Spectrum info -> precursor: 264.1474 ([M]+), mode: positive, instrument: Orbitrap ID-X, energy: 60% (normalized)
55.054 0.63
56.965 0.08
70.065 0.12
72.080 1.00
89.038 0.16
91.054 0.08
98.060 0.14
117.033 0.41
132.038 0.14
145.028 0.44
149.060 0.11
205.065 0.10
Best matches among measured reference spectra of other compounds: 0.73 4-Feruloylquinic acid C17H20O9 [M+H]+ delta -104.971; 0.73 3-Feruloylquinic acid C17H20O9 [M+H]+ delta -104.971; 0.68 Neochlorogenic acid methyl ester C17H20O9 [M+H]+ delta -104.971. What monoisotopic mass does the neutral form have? 264.1474. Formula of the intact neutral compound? C14H20N2O3. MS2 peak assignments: 145.028 C9H5O2+, 117.033 C8H5O+, 89.038 C7H5+, 72.080 C4H10N+, 55.054 C4H7+.
